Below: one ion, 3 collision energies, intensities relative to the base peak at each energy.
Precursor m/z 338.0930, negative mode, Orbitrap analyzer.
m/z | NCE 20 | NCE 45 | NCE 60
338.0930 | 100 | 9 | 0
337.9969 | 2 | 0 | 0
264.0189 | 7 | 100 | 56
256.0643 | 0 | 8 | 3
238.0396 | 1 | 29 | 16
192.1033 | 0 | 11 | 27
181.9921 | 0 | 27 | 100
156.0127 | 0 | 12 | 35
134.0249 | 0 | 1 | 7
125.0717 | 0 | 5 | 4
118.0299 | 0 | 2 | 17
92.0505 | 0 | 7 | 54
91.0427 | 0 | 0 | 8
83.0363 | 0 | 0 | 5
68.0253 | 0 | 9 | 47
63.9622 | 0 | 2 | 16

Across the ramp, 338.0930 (C13H16N5O4S-) is the base peak at the low end and 181.9921 (C7H4NO3S-) at the high end.
Which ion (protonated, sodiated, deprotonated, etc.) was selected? [M-H]-. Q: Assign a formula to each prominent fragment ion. 264.0189 C9H6N5O3S-; 238.0396 C8H8N5O2S-; 192.1033 C11H14NO2-; 181.9921 C7H4NO3S-; 156.0127 C6H6NO2S-; 118.0299 C7H4NO-; 92.0505 C6H6N-; 68.0253 C2H2N3-. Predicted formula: C13H17N5O4S. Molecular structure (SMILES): CCCCOC(=O)Nc1ccc(S(=O)(=O)Nn2cnnc2)cc1.
